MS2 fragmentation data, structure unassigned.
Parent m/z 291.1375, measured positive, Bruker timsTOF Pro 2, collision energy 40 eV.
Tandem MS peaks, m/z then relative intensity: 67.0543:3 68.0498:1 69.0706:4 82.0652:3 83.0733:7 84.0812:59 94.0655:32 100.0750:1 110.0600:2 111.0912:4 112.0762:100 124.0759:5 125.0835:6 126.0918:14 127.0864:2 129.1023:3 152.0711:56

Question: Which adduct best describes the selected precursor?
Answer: [M+H]+
Question: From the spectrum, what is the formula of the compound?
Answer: C12H22N2O4S
Question: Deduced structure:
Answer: CC(C)CS(=O)(=O)CC(=O)N1CCCC(C(N)=O)C1
